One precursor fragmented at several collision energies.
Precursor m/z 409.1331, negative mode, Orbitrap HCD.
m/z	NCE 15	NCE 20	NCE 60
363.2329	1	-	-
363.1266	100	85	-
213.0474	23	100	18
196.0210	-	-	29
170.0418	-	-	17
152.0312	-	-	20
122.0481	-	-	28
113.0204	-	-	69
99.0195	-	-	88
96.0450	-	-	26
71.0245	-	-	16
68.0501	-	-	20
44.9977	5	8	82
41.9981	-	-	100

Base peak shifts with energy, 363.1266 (C17H17F2N4O3-) first, then 41.9981 (CNO-) at the top of the ramp.
Adduct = [M+HCOO]-
Formula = C17H18F2N4O3
Smiles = O=C(NCC(=O)N1CCCC(c2nc(C)no2)C1)c1ccc(F)c(F)c1
